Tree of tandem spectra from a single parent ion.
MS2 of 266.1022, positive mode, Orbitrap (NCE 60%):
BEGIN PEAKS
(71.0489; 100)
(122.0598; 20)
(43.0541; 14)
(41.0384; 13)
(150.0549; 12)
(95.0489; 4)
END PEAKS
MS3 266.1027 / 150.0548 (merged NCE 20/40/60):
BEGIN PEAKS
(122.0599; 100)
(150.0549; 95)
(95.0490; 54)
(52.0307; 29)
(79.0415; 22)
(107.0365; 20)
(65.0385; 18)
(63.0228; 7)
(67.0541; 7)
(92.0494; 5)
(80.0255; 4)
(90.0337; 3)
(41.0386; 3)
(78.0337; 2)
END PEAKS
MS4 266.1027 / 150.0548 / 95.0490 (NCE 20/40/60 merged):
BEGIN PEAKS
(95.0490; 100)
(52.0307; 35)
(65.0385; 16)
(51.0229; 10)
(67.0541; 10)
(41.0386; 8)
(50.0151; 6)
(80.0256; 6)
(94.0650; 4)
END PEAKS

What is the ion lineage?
C13H16NO5+, minus C5H8O3 gives C8H8NO2+, minus C2HNO gives C6H7O+
adduct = [M+H]+
formula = C13H15NO5
smiles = COc1ccc(NC(=O)C2CCCO2)c(C(=O)O)c1
name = 5-methoxy-2-[(2S)-oxolane-2-amido]benzoic acid
